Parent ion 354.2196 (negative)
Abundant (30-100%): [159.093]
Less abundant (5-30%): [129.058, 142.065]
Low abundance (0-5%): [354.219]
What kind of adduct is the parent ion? [M-H]-. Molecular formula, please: C21H29N3O2. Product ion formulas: 159.093 C10H11N2-, 142.065 C10H8N-, 129.058 C9H7N-. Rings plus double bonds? 9. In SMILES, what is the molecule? c1cc(CCNC(=O)NC2CCC3(CCOCC3)CC2)c2cc[nH]c2c1. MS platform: Bruker timsTOF Pro 2. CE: 40 eV. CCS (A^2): 182.7.
